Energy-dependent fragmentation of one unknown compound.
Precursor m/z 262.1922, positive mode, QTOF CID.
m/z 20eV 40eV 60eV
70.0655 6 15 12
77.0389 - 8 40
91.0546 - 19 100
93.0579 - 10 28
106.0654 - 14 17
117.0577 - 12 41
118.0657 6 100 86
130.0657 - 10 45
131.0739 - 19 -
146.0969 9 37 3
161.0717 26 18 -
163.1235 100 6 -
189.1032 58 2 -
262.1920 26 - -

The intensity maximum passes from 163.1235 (C10H15N2+) at low energy to 91.0546 (C7H7+) at high energy.
Which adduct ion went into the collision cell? [M+H]+. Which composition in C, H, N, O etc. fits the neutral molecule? C15H23N3O. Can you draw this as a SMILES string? C(=O)(NC(C)CC)N1CCC(Nc2ccccc2)C1.
